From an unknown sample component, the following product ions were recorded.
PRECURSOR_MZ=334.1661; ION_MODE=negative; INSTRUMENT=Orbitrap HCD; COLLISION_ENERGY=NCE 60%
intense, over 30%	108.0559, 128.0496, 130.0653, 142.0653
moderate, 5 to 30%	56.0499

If [M-H]- is correct, the neutral compound is 334.1661 + 1.0073 = 335.1734 Da.
Filtering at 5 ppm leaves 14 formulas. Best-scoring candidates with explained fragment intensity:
C18H25NO5 +0.3 ppm, 65%
C19H29NS2 -2.3 ppm, 65%
C19H21N5O -3.7 ppm, 100%
m/z 108.0559 -> C5H6N3- (from C19H21N5O); no match within C18H25NO5.
C19H21N5O was retained as the molecular formula: -3.7 ppm, RDBE 12, best fragment agreement.
Fragment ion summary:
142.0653 C10H8N-, loss of C9H12N4O
130.0653 C9H8N-, loss of C10H12N4O
128.0496 C9H6N-, loss of C10H14N4O
108.0559 C5H6N3-, loss of C14H14N2O
56.0499 C3H6N-, loss of C16H14N4O
So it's Cc1ccc(N2CC(N(C)C(=O)Cc3c[nH]c4ccccc34)C2)nn1, which fits C19H21N5O.
